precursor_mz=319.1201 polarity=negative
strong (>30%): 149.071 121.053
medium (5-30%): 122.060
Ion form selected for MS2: [M-H]-
State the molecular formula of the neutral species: C18H16N4O2
Structure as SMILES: O=C(Cn1nc(C2CC2)ccc1=O)Nc1cccc2ncccc12
Instrument: Orbitrap ID-X
Energy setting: NCE 30%
